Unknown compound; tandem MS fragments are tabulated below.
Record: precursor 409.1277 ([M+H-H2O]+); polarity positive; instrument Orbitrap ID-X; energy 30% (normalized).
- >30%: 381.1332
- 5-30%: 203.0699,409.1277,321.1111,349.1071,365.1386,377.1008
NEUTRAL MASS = 426.1315
FORMULA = C23H22O8
RDBE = 13
SMILES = C=C(C)C1Cc2c(ccc3c2OC2C(O)Oc4cc(OC)c(OC)cc4C2(O)C3=O)O1
